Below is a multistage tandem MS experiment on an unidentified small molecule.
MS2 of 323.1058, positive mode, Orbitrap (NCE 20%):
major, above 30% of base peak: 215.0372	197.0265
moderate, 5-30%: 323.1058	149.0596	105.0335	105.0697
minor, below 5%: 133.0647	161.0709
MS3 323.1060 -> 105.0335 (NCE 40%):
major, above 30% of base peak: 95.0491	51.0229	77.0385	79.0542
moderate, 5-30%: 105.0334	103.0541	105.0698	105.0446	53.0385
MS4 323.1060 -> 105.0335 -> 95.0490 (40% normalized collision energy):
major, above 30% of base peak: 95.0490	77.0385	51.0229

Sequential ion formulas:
C15H19N2O4S+ -(C8H14N2O3S)-> C7H5O+
- Precursor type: [M+H]+
- Determine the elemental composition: C15H18N2O4S
- Assigned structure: CC(C)c1cc(NS(=O)(=O)c2cccc3c2OCCC3)no1
